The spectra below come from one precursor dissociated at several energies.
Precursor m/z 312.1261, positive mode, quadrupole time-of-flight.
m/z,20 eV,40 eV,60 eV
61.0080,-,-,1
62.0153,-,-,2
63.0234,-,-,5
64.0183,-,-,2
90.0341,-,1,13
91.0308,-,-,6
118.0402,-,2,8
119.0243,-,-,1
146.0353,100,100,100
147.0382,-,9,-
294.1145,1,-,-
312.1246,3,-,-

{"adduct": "[M+H]+", "formula": "C16H14FN5O", "smiles": "C(=O)(Nc1ccc(F)cc1NC1CC1)c1cnn2ncccc12"}
